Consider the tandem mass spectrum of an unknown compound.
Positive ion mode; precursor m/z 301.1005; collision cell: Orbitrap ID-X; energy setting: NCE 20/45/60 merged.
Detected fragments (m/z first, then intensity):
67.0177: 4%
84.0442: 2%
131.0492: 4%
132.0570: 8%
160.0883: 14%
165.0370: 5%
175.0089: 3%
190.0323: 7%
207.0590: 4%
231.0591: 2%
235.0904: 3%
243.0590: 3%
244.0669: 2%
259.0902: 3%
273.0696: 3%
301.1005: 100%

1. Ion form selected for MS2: [M+H]+
2. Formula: C16H16N2O2S
3. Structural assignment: CCOc1ccc(-c2c(C)sc3nc(=O)cc(C)n23)cc1
